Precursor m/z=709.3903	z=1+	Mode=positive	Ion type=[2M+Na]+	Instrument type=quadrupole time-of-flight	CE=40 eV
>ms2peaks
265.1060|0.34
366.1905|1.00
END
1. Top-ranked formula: C18H25N5O2
2. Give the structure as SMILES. C1CCC(CO)N1C(=O)Nc1cc(C(C)(C)C)nn1-c1ccccn1
